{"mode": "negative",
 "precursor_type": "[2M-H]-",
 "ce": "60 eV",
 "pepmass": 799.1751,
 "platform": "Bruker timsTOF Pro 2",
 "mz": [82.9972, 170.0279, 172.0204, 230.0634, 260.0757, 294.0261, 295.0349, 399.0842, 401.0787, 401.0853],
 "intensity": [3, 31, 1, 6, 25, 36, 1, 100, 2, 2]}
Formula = C20H20N2O3S2
Groups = amide, sulfonamide, benzene ring, thiophene
Smiles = c1(CNS(=O)(=O)c2ccc(C)c(C(=O)NCc3cccs3)c2)ccccc1
